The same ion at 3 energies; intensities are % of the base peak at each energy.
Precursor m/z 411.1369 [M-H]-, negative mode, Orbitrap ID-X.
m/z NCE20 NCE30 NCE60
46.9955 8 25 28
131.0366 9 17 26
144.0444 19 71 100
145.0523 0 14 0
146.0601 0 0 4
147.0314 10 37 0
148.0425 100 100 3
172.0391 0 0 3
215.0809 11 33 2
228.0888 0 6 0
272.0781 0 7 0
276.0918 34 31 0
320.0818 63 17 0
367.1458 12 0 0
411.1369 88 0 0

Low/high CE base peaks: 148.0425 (C5H10NO2S-) / 144.0444 (C9H6NO-).
Major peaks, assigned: 367.1458 C21H23N2O2S-, 215.0809 C12H11N2O2-, 148.0425 C5H10NO2S-, 145.0523 C9H7NO-, 144.0444 C9H6NO-, 131.0366 C8H5NO-, 46.9955 CH3S-
What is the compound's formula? C22H24N2O4S
Output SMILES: CSCCC(NC(=O)Cn1ccc2cc(OCc3ccccc3)ccc21)C(=O)O
